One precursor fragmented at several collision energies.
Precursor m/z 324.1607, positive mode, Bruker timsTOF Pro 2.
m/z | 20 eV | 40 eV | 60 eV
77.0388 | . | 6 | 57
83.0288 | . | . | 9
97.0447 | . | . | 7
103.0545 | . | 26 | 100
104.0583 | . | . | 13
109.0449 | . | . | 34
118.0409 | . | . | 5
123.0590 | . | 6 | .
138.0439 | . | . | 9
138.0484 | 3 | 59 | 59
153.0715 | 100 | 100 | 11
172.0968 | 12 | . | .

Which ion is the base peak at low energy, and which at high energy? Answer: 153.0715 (C9H10FO+) and 103.0545 (C8H7+), respectively.
{"adduct": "[M+H]+", "fragments": "172.0968 C8H14NO3+; 153.0715 C9H10FO+; 138.0484 C8H7FO+; 109.0449 C7H6F+; 103.0545 C8H7+; 77.0388 C6H5+", "formula": "C17H22FNO4", "smiles": "O=C(O)C1CCC(C(=O)NC(C)c2cc(F)ccc2OC)CC1"}
